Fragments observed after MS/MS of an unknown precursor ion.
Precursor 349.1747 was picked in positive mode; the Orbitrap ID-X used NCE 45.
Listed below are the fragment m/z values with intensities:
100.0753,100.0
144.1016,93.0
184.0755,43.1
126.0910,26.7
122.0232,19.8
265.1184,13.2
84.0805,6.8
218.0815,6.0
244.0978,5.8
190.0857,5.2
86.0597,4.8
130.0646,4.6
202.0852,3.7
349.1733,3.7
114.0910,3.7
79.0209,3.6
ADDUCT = [M+H]+
FORMULA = C18H24N2O5
SMILES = COC(=O)Cc1c[nH]c2ccc(OCC(O)CN3CCOCC3)cc12
